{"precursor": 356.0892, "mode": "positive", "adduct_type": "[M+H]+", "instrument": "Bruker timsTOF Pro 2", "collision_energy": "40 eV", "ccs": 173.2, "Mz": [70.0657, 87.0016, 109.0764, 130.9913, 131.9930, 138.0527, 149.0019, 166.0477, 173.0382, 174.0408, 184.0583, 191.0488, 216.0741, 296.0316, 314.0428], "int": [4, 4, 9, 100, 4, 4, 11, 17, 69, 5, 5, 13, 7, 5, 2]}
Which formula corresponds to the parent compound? C12H16F3N3O4S. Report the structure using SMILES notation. CC(C)n1cnc(S(=O)(=O)N2CC(C(=O)O)C(C(F)(F)F)C2)c1. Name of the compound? (3S,4S)-1-{[1-(propan-2-yl)-1H-imidazol-4-yl]sulfonyl}-4-(trifluoromethyl)pyrrolidine-3-carboxylic acid.
